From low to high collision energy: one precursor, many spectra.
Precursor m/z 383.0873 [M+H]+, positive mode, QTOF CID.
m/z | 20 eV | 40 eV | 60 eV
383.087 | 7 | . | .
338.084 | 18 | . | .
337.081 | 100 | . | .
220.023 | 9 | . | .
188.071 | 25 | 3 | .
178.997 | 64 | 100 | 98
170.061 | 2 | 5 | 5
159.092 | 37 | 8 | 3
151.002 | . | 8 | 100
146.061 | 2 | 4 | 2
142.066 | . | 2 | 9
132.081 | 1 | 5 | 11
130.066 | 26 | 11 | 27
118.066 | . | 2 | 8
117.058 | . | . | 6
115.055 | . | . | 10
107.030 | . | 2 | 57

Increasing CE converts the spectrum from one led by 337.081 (C19H14FN2OS+) to one led by 151.002 (C8H4FS+).
Question: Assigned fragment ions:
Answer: 337.081 C19H14FN2OS+, 188.071 C11H10NO2+, 178.997 C9H4FOS+, 159.092 C10H11N2+, 151.002 C8H4FS+, 132.081 C9H10N+, 130.066 C9H8N+
Question: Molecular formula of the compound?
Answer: C20H15FN2O3S
Question: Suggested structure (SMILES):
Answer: O=C(NC(Cc1c[nH]c2ccccc12)C(=O)O)c1cc2cc(F)ccc2s1
